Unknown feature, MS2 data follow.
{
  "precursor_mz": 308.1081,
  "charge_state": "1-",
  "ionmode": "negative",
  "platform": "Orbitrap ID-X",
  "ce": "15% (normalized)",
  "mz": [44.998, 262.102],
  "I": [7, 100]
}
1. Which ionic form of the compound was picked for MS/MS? [M+HCOO]-
2. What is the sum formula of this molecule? C13H17N3OS
3. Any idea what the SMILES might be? OC1(CNc2ncnc3sccc23)CCCCC1
